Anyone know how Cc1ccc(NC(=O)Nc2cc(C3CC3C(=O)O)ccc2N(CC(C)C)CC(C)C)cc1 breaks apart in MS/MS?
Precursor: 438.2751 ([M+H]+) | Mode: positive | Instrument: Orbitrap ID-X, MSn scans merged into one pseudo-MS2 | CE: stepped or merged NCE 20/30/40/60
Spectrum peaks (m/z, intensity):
         m/e    INTENSITY
      57.070         0.36
     147.056         0.46
     201.066         0.26
     205.098         0.37
     219.077         0.42
     275.140         0.27
     331.202         1.00
     438.276         0.37
